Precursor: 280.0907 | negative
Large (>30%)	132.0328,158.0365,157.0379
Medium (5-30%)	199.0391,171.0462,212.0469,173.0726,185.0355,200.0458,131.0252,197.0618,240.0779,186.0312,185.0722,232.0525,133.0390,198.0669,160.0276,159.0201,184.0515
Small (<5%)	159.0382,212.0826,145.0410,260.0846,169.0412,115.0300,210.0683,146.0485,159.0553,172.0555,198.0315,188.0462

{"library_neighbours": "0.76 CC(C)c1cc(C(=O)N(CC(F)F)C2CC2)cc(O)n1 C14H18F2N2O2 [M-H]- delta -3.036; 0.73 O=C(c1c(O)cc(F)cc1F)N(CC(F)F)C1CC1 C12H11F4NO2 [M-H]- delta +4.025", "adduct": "[M-H]-", "formula": "C13H13F2N3O2", "precursor_ion": "C13H12F2N3O2-", "fragments": "212.0469 C11H6N3O2-, 158.0365 C8H4N3O-, 132.0328 C7H4N2O-", "smiles": "c1cc2[nH]c(=O)[nH]c2cc1C(=O)N(CC(F)F)C1CC1", "instrument": "Bruker timsTOF Pro 2", "collision_energy": "40 eV", "ccs": "163.6"}
